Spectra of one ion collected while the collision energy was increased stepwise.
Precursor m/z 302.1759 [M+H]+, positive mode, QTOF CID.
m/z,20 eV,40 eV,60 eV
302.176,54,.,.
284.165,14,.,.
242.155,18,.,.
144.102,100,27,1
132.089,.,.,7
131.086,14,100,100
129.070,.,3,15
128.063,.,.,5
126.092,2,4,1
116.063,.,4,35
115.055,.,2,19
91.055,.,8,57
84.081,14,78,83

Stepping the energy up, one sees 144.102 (C7H14NO2+) lose its lead to 131.086 (C10H11+).
Q: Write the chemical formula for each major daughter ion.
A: 284.165 C18H22NO2+; 242.155 C16H20NO+; 144.102 C7H14NO2+; 131.086 C10H11+; 129.070 C10H9+; 116.063 C9H8+; 115.055 C9H7+; 91.055 C7H7+
Q: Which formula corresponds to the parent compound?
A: C18H23NO3
Q: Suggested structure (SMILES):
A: O=C(O)CC1CCCCN1C(=O)Cc1ccc2c(c1)CCC2
Q: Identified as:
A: 2-{1-[2-(2,3-dihydro-1H-inden-5-yl)acetyl]piperidin-2-yl}acetic acid
